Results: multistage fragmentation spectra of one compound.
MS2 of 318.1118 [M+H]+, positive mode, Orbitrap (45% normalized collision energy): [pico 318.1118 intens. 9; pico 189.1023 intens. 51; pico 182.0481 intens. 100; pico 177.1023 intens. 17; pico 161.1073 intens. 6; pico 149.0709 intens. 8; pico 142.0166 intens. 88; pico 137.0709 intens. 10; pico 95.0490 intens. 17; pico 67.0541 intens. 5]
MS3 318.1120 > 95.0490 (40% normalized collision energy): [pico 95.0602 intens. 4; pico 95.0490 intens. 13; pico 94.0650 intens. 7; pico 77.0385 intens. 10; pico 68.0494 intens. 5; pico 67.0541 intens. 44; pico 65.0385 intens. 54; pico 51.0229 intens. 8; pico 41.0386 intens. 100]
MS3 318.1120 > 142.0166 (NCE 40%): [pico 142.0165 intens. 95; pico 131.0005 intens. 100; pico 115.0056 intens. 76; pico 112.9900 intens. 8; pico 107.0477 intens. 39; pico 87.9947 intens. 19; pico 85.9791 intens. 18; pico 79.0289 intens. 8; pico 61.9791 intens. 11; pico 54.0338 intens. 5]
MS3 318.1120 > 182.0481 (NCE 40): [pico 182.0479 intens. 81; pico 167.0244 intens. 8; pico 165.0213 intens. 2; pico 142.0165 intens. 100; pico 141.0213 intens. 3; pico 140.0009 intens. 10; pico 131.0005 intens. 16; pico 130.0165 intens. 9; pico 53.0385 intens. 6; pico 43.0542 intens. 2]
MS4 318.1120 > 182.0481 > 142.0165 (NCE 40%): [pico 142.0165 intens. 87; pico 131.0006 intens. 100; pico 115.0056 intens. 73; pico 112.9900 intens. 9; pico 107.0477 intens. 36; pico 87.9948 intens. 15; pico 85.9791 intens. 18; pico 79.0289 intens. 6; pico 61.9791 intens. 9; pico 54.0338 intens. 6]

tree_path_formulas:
C15H17ClN5O+ -(C10H12N2O)-> C5H5ClN3+
C15H17ClN5O+ -(C7H8N2O)-> C8H9ClN3+ -(C3H4)-> C5H5ClN3+
From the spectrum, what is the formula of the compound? C15H16ClN5O. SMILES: O=c1ccc(C2CC2)nn1CC1CN(c2ncc(Cl)cn2)C1. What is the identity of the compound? 2-{[1-(5-chloropyrimidin-2-yl)azetidin-3-yl]methyl}-6-cyclopropyl-2,3-dihydropyridazin-3-one.
